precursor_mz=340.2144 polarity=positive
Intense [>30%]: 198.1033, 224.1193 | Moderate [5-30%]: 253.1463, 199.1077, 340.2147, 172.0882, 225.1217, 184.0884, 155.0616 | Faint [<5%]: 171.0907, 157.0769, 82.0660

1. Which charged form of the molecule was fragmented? [M+H]+
2. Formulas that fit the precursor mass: C18H30ClN3O (-1.8 ppm), C19H25N5O (+3.6 ppm), C17H35Cl2NO (-7.2 ppm); 20 CHNOPSFCl formulas within 10 ppm
3. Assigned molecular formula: C19H25N5O
4. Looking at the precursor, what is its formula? C19H26N5O+
5. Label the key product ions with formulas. 253.1463 C15H17N4+, 224.1193 C14H14N3+, 198.1033 C12H12N3+, 184.0884 C11H10N3+, 172.0882 C10H10N3+
6. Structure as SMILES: N1(c2ccnc(-c3ccccc3)n2)CCN(CC(=O)NCCC)CC1
7. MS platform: Bruker timsTOF Pro 2
8. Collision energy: 40 eV
9. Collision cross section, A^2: 191.3
